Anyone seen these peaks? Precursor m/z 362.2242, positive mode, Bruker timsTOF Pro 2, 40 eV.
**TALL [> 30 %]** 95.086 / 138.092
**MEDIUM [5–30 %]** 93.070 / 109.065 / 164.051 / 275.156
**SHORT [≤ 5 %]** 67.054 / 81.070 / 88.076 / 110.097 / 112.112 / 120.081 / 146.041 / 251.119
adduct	[M+H]+
formula	C20H28FN3O2
fragments	275.156 C16H20FN2O+; 164.051 C9H7FNO+; 138.092 C8H12NO+; 109.065 C7H9O+; 95.086 C7H11+; 93.070 C7H9+; 88.076 C4H10NO+; 81.070 C6H9+
smiles	O=C(NCC(c1ccccc1F)N1CCOCC1)N1CCC2CCCC21
